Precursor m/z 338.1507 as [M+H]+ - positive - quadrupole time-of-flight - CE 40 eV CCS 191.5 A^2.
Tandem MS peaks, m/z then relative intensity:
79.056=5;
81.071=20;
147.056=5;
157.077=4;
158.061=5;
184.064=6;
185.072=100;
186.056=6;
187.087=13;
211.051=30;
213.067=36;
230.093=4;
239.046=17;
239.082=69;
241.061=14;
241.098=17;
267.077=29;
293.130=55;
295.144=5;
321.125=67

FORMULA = C19H19N3O3
SMILES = NC(=O)c1cccc(Oc2ccc(NC(=O)C3CC=CCC3)cn2)c1
